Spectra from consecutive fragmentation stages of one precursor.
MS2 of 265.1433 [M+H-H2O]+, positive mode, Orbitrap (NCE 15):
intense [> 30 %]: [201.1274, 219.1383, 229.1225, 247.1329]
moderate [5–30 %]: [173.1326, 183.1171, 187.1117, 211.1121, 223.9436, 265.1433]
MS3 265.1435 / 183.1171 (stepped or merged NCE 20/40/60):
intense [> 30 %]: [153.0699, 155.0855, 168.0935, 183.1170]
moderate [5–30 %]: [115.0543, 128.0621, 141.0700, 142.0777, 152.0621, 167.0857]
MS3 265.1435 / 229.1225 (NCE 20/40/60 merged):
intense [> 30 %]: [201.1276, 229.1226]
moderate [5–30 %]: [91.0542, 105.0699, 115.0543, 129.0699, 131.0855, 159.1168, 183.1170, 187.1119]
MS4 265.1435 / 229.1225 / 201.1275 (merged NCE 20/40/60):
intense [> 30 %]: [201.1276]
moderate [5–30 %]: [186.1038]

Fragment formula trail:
C15H21O4+, minus CH6O4 gives C14H15+
C15H21O4+, minus H4O2 gives C15H17O2+, minus CO gives C14H17O+
Question: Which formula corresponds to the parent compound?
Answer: C15H22O5
Question: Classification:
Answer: Lipids and lipid-like molecules > Prenol lipids > Terpene lactones
Question: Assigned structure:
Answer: CC1CCC2C(=C)C(=O)OC2C(C)(O)C1CCC(=O)O
